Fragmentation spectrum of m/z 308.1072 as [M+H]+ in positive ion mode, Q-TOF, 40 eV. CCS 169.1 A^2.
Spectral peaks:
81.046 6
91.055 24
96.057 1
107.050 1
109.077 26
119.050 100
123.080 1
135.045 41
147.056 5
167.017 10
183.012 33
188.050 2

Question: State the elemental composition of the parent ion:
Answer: C14H18N3O3S+
Question: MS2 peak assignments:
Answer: 183.012 C8H7O3S+, 167.017 C8H7O2S+, 119.050 C8H7O+, 109.077 C6H9N2+, 91.055 C7H7+
Question: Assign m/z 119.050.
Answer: C8H7O+
Question: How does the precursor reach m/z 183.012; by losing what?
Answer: C6H11N3
Question: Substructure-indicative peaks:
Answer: 91.055 = benzyl/tropylium
Question: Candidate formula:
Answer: C14H17N3O3S
Question: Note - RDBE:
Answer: 8
Question: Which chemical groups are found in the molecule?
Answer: sulfonamide, benzene ring, pyrazole
Question: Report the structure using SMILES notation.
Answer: c1(S(=O)(=O)NCCCn2cccn2)ccc2c(c1)CCO2
